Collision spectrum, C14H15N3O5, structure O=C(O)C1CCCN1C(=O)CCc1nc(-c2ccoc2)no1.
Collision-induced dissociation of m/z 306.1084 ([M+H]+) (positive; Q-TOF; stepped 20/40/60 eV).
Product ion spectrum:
70.065|39.5 / 80.050|5.6 / 82.029|6.6 / 107.061|14.2 / 109.040|11.8 / 114.055|7.9 / 116.071|16.0 / 120.045|15.4 / 124.076|8.6 / 135.056|24.2 / 163.051|41.8 / 170.081|10.3 / 191.046|55.2 / 198.077|100.0 / 260.103|6.1 / 306.108|16.5
